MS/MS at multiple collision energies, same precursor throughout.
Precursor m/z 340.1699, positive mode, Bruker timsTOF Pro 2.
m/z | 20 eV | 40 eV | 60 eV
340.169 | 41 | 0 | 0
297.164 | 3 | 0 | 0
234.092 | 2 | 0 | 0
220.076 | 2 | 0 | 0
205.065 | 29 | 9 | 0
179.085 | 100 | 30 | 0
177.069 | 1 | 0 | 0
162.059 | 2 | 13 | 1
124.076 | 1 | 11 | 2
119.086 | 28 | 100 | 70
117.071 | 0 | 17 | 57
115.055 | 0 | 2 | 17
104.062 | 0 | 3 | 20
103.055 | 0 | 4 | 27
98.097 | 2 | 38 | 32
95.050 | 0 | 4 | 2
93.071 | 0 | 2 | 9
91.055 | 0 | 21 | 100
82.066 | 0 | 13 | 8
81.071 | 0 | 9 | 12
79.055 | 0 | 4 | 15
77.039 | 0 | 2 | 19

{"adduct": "[M+H]+", "fragments": "162.059 C6H12NO2S+, 124.076 C7H10NO+, 119.086 C9H11+, 117.071 C9H9+, 115.055 C9H7+, 104.062 C8H8+, 103.055 C8H7+, 98.097 C6H12N+", "formula": "C16H25N3O3S", "smiles": "CCc1ccccc1CNC(=O)N1CCC(CS(N)(=O)=O)CC1"}
